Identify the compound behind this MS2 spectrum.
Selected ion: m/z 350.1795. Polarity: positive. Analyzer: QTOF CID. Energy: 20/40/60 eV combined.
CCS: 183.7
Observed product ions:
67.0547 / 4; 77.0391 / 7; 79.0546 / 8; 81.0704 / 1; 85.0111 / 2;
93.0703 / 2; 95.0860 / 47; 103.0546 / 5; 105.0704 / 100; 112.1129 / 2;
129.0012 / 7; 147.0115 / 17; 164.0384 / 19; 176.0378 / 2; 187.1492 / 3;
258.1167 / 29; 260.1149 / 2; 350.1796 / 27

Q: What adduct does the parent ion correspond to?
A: [M+H]+
Q: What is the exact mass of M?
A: 349.1712
Q: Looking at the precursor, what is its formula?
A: C19H28NO3S+
Q: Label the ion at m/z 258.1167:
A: C12H20NO3S+
Q: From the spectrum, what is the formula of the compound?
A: C19H27NO3S
Q: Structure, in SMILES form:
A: Cc1ccccc1C1(CNC(=O)C2CCS(=O)(=O)C2)CCCCC1
